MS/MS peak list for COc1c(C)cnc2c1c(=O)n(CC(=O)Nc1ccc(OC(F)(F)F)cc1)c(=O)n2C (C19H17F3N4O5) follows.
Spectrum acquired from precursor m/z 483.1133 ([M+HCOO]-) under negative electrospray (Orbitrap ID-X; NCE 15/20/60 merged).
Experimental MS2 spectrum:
# intense (> 30 %)
177.0661 219.0639 220.0717 [C10H10N3O3-] 437.1074 [C19H16F3N4O5-]
# moderate (5–30 %)
41.9980 [CNO-] 81.9928 146.0716 160.0508 162.0426 174.0663 175.0743 202.0612 [C10H8N3O2-] 234.0874 [C11H12N3O3-] 259.0325
# faint (≤ 5 %)
161.0348 251.0537
